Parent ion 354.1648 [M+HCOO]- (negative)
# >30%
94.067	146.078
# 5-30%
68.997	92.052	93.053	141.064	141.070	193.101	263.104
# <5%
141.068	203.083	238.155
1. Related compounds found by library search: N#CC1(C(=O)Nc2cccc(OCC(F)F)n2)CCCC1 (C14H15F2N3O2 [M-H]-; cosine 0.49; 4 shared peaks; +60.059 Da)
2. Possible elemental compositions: C13H22F3N3O2 (+0.6 ppm), C11H27N5OS2 (+2.9 ppm), C13H25F2N3OS (-6.6 ppm); 19 CHNOPSFCl formulas within 10 ppm
3. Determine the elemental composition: C13H22F3N3O2
4. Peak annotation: 238.155 C12H20N3O2-, 146.078 C7H10F2N-, 141.064 C4H8F3N2-, 68.997 CF3-
5. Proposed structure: CC(NC(=O)NC(C1CCCC1)C(F)(F)F)C(=O)N(C)C
6. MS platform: Bruker timsTOF Pro 2
7. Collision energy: 40 eV
8. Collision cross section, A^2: 175.0
